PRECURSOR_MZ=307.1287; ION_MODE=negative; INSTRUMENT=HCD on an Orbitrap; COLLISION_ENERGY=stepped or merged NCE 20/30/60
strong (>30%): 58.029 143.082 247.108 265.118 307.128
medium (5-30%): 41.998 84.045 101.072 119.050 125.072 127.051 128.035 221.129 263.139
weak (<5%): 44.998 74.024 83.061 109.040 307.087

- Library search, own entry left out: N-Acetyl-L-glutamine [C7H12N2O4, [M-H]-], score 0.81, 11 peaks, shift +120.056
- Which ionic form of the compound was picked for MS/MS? [M-H]-
- Candidate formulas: C10H20F4N2O4 (+0.2 ppm), C15H20N2O5 (-4.0 ppm), C14H26FO2PS (-5.0 ppm); 15 CHNOPSFCl formulas within 5 ppm
- what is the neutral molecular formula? C15H20N2O5
- Structure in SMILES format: CC(=O)NC(CCC(=O)O)C(=O)NCCc1ccc(O)cc1
